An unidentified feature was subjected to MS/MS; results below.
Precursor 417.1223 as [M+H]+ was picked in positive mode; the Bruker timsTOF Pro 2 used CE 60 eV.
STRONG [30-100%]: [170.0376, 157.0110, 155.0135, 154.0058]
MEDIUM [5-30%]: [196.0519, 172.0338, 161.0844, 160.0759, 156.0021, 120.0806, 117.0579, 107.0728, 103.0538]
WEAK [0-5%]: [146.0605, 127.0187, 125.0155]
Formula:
C21H21ClN2O5
Structure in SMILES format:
C1(C(=O)NC(Cc2ccccc2)C(=O)O)CC(=O)N(c2cc(Cl)ccc2OC)C1
